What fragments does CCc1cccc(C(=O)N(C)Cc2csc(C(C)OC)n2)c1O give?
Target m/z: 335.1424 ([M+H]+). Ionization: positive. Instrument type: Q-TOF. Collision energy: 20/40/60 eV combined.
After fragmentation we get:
(187.0903 1.00)
(149.0599 0.96)
(156.0482 0.45)
(155.0644 0.33)
(126.0377 0.26)
(103.0548 0.14)
(77.0390 0.13)
(91.0546 0.11)
(303.1167 0.11)
(335.1422 0.09)
(124.0218 0.06)
(272.0738 0.04)
(93.0707 0.03)
(246.0948 0.03)
CCS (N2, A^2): 180.7
